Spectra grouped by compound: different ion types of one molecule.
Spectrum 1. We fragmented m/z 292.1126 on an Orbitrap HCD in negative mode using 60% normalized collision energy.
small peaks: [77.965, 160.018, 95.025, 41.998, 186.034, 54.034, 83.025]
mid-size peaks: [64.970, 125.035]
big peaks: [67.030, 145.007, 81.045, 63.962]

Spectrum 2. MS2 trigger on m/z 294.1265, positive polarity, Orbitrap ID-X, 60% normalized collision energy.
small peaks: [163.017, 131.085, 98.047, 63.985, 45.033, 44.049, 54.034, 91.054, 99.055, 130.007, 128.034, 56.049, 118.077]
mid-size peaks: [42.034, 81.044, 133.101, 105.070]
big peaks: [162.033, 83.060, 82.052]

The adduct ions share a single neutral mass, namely 293.1199 from 292.1126 as [M-H]-, 293.1192 from 294.1265 as [M+H]+.
Question: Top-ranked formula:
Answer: C14H19N3O2S
Question: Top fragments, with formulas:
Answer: from the [M-H]- precursor, 145.007 C4H5N2O2S-; 81.045 C4H5N2-; 67.030 C3H3N2-; 64.970 HO2S-; 63.962 O2S-
Question: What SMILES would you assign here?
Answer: Cc1cc(C)cc(C(C)NS(=O)(=O)c2cn(C)cn2)c1
